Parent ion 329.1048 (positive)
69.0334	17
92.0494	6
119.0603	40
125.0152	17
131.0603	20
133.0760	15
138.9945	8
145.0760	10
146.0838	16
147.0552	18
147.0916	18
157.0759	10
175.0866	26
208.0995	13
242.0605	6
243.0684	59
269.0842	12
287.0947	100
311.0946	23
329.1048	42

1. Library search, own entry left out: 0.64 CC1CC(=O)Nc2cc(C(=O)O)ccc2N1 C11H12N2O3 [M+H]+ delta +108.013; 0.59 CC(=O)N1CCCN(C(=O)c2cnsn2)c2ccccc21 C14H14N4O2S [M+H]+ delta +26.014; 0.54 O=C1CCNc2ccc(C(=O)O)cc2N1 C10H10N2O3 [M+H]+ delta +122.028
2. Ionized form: [M+H]+
3. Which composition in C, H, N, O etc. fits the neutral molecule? C18H17ClN2O2
4. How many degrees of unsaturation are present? 11
5. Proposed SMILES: CC1CC(=O)Nc2ccccc2N1C(=O)Cc1ccc(Cl)cc1
6. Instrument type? Orbitrap ID-X, MSn scans merged into one pseudo-MS2
7. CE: stepped or merged NCE 20/30/40/60
